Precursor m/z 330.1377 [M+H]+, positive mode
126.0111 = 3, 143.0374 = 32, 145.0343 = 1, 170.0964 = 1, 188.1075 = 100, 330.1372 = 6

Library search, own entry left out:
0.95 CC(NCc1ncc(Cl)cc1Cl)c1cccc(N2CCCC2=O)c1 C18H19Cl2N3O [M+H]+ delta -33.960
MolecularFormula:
C18H20ClN3O
Please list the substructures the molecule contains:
lactam; secondary amine; benzene ring; pyridine; aryl chloride
Write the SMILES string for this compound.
O=C1CCCN1c1cccc(C(C)NCc2ccc(Cl)cn2)c1
Instrument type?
Bruker timsTOF Pro 2
CE:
20 eV
CCS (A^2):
175.2
